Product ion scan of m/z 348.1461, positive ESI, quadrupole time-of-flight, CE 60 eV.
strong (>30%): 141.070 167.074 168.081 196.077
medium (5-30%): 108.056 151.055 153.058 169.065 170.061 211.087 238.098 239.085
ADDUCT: [M+H]+
CANDIDATE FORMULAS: C19H17N5O2 (+1.7 ppm), C14H23FN3O4P (-6.3 ppm), C10H25N3O8S (+7.5 ppm), C14H15F2N9 (-8.7 ppm), C8H23ClFN9OS (-8.8 ppm); 63 CHNOPSFCl formulas within 10 ppm
FORMULA: C19H17N5O2
FRAGMENTS: 196.077 C13H10NO+, 168.081 C12H10N+, 167.074 C12H9N+, 151.055 C12H7+, 108.056 C5H6N3+
SMILES: O=C(Nc1cccc(-c2ccc3c(c2)CCO3)n1)C1(n2cncn2)CC1
